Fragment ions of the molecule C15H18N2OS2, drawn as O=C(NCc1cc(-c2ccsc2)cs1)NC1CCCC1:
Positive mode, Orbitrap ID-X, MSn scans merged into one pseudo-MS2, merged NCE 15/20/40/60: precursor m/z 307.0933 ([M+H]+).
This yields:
#	Ion m/z	rel_int	Annotation
1	44.9793	19
2	65.0385	4	C5H5+
3	84.0806	2	C5H10N+
4	91.0541	24
5	92.0491	3	C6H6N+
6	134.0184	12
7	135.0261	52
8	141.1020	14	C7H13N2O+
9	147.0262	3
10	178.9983	100	C9H7S2+
11	307.0940	23	C15H19N2OS2+
